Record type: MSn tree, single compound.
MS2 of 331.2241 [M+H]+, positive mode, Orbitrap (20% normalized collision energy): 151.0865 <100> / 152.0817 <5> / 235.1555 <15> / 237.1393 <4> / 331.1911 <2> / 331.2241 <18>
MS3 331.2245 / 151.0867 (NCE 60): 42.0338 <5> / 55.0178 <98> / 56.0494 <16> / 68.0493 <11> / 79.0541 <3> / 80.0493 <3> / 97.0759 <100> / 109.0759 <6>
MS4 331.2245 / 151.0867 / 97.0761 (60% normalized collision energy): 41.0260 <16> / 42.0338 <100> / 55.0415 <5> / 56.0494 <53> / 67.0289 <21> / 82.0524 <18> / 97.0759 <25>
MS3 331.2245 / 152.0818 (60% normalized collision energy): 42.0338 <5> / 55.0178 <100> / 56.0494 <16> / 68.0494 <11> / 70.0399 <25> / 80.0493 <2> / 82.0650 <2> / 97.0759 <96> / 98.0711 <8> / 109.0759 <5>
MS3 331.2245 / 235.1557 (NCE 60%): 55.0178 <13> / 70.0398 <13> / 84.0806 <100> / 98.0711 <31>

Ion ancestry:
C17H27N6O+, minus C9H16N4 gives C8H11N2O+, minus C3H2O gives C5H9N2+
C17H27N6O+, minus C10H17N3 gives C7H10N3O+
C17H27N6O+, minus C5H8N2 gives C12H19N4O+
formula	C17H26N6O
smiles	CCn1cnnc1C1CCCCN1C(=O)CCn1nc(C)cc1C
name	3-(3,5-DIMETHYL-1H-PYRAZOL-1-YL)-1-[2-(4-ETHYL-4H-1,2,4-TRIAZOL-3-YL)PIPERIDIN-1-YL]PROPAN-1-ONE
